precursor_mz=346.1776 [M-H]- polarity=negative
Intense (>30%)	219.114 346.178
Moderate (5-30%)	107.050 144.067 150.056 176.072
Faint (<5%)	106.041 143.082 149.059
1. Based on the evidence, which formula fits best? C18H25N3O4
2. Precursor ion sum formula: C18H24N3O4-
3. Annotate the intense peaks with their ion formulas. 219.114 C12H15N2O2-; 176.072 C10H10NO2-; 150.056 C8H8NO2-; 107.050 C7H7O-
4. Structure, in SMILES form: C1COCCN1CC(=O)N1CCN(C(=O)c2ccc(C)cc2O)CC1
5. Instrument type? Bruker timsTOF Pro 2
6. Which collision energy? stepped 20/40/60 eV
7. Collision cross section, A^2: 190.9
